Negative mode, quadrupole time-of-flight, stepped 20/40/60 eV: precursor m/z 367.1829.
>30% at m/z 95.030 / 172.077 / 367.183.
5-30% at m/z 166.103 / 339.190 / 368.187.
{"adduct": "[M-H]-", "precursor_ion": "C22H24FN2O2-", "formula": "C22H25FN2O2", "rdbe": "11", "smiles": "CCN(C(=O)C(=O)NC(c1ccccc1)C1CC1)C(C)c1ccc(F)cc1"}
